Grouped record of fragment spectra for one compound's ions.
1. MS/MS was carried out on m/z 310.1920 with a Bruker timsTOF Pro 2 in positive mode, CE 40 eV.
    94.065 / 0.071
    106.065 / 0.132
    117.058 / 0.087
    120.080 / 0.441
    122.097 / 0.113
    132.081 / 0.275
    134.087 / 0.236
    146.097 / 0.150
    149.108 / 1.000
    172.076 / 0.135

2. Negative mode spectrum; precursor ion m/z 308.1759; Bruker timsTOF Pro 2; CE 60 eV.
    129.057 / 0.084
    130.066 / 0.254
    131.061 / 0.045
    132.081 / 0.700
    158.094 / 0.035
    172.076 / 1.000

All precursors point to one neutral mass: 309.1847 from 310.1920 as [M+H]+, 309.1832 from 308.1759 as [M-H]-.
What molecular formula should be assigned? C19H23N3O
Note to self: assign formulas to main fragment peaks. from the [M-H]- precursor, 172.076 C11H10NO-; 132.081 C9H10N-; 131.061 C8H7N2-; 130.066 C9H8N-; 129.057 C9H7N-
SMILES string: CC1c2cccn2CCN1CC(=O)Nc1ccc2c(c1)CCC2
